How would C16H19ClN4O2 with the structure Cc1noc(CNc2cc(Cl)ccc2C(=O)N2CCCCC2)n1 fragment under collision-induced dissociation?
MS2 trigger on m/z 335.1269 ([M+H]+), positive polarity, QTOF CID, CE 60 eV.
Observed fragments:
strong (>30%): 111.0002 166.0063
medium (5-30%): 75.0231 85.0398 86.0965 102.0342 130.0410 138.0114 138.9952
weak (<5%): 74.0154 98.0969
Collision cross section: 176.1
